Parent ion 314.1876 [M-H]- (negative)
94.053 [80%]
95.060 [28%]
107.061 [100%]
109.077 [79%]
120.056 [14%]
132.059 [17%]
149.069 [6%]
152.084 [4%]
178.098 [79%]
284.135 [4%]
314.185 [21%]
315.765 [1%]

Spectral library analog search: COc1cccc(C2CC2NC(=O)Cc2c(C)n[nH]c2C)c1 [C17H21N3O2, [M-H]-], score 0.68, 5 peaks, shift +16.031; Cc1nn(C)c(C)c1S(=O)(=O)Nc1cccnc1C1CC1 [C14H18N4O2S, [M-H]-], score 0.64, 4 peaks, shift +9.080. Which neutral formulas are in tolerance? C18H25N3O2 (+0.6 ppm), C15H26FN3O3 (-3.0 ppm), C16H30NO3P (-4.6 ppm); 18 CHNOPSFCl formulas within 10 ppm. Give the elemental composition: C18H25N3O2. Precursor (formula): C18H24N3O2-. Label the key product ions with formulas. 178.098 C9H12N3O-; 109.077 C6H9N2-; 107.061 C6H7N2-; 95.060 C5H7N2-; 94.053 C5H6N2-. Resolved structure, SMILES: CC(NC(=O)Cc1c(C)n[nH]c1C)C(C)c1ccc(OC)cc1. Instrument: Bruker timsTOF Pro 2. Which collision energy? 40 eV. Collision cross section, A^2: 172.9.
